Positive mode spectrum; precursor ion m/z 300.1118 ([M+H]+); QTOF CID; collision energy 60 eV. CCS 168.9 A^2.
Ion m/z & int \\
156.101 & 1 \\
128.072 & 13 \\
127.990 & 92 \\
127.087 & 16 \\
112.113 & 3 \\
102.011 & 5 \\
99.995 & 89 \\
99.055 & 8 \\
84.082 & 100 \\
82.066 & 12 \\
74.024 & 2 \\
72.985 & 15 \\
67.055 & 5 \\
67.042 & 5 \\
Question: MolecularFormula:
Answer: C13H18ClN3O3
Question: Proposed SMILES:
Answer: CCOC(=O)N1CCC(NC(=O)c2cc(Cl)c[nH]2)CC1
Question: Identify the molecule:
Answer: ethyl 4-(4-chloro-1H-pyrrole-2-amido)piperidine-1-carboxylate
